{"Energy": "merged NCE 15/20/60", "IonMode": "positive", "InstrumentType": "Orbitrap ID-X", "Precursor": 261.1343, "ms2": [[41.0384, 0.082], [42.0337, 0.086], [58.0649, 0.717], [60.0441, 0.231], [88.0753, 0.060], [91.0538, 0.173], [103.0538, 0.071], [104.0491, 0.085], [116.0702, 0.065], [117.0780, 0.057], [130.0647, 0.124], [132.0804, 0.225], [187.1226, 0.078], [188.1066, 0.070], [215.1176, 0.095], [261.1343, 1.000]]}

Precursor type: [M+H]+
Predicted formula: C13H16N4O2
Identify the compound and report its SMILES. c1ccccc1-c1cn(CC(=O)NCC(C)O)nn1
